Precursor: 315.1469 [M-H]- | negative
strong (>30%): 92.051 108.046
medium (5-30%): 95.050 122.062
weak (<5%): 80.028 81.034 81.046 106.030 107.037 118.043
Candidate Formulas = C10H26Cl2N6O (-1.1 ppm), C16H20N4O3 (+2.0 ppm), C9H17FN10O2 (+6.9 ppm), C13H26F2O4S (+6.9 ppm), C10H25ClN4O5 (+8.9 ppm); 36 CHNOPSFCl formulas within 10 ppm
Formula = C16H20N4O3
Fragments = 122.062 C7H8NO-; 108.046 C6H6NO-; 92.051 C6H6N-
Smiles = Cc1ccn(CC(=O)NC2CCOC2c2ccnn2C)c(=O)c1
Instrument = Bruker timsTOF Pro 2
Collision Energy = 60 eV
Ccs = 178.0
